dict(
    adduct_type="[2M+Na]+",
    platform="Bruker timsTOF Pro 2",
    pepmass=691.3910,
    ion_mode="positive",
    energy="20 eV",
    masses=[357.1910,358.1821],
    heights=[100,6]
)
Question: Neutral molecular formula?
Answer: C17H26N4O3
